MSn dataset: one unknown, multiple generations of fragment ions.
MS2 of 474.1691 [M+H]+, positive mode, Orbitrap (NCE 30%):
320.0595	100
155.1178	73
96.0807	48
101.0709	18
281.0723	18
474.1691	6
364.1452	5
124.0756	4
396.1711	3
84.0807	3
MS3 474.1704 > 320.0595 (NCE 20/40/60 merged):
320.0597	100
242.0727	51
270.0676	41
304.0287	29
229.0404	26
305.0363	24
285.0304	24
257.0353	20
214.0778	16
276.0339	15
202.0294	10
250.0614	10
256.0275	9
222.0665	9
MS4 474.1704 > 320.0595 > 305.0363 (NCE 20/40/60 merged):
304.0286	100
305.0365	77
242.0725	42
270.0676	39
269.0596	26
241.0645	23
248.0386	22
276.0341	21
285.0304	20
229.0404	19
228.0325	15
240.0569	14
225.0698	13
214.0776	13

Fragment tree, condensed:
C23H26ClFN5O3+ -(C8H14N2O)-> C15H12ClFN3O2+ -(CH3)-> C14H9ClFN3O2+
Question: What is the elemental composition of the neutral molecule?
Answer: C23H25ClFN5O3
Question: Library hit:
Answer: Sapitinib
Question: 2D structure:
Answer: CNC(=O)CN1CCC(Oc2cc3c(Nc4cccc(Cl)c4F)ncnc3cc2OC)CC1
